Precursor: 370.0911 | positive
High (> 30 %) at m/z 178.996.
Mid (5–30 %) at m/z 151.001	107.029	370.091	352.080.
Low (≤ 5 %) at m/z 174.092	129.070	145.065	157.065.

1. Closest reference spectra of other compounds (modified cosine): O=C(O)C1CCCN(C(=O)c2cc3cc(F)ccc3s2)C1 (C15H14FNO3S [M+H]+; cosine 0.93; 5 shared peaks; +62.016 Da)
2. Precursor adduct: [M+H]+
3. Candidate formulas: C20H16FNO3S (+0.9 ppm), C9H17Cl2N9O3 (+1.8 ppm), C15H12ClN9O (-4.1 ppm), C14H21ClFNO5S (+6.8 ppm), C11H19ClF3NO7 (+9.8 ppm); 128 CHNOPSFCl formulas within 10 ppm
4. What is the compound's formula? C20H16FNO3S
5. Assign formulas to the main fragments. 352.080 C20H15FNO2S+; 178.996 C9H4FOS+; 151.001 C8H4FS+
6. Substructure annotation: carboxylic acid; amide; benzene ring; pyrrolidine; thiophene; aryl fluoride
7. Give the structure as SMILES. O=C(O)C1CN(C(=O)c2cc3cc(F)ccc3s2)CC1c1ccccc1
8. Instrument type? Bruker timsTOF Pro 2
9. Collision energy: stepped 20/40/60 eV
10. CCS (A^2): 187.1
